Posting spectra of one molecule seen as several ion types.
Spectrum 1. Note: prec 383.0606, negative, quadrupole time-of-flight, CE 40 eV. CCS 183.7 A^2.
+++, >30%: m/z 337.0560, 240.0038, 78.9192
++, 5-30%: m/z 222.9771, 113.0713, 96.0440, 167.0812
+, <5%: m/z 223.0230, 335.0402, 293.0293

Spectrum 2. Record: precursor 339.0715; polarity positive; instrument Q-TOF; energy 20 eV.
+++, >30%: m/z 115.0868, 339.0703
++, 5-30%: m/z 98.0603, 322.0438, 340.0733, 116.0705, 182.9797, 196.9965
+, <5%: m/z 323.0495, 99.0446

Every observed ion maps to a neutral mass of 338.0624 from 383.0606 as [M+HCOO]-; 338.0642 from 339.0715 as [M+H]+.
formula: C15H19BrN2O2
fragments: from the [M+H]+ precursor, 322.0438 C15H17BrNO2+, 196.9965 C9H10Br+, 182.9797 C8H8Br+, 115.0868 C5H11N2O+, 98.0603 C5H8NO+
smiles: Cc1cc(CCC(=O)NC2CCC(=O)NC2)ccc1Br
